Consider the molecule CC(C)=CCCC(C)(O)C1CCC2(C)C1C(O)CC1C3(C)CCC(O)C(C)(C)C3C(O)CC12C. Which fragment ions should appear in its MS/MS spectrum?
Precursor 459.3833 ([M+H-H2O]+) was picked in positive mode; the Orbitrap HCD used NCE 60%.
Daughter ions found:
67.0538[32] (C5H7+),69.0695[45] (C5H9+),81.0695[95] (C6H9+),93.0695[40] (C7H9+),95.0851[100] (C7H11+),105.0695[36] (C8H9+),107.0851[83] (C8H11+),109.1008[76] (C8H13+),119.0851[68] (C9H11+),121.1007[51] (C9H13+),123.1164[60] (C9H15+),133.1008[65] (C10H13+),135.1165[45] (C10H15+),145.1008[65] (C11H13+),147.1165[52] (C11H15+),159.1165[33] (C12H15+)
